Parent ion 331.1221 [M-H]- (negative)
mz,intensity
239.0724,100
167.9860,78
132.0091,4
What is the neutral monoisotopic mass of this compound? 332.1292. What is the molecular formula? C18H21ClN2O2. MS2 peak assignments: 239.0724 C12H14ClNO2-, 167.9860 C7H3ClNO2-, 132.0091 C7H2NO2-. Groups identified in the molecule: amide, benzene ring, pyridine, aryl chloride. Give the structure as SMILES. CC(C)(C)CC(=O)Nc1ccc(OCc2cccnc2)c(Cl)c1. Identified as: N-{3-chloro-4-[(pyridin-3-yl)methoxy]phenyl}-3,3-dimethylbutanamide. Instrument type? Bruker timsTOF Pro 2. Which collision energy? 20/40/60 eV combined. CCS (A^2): 188.8.
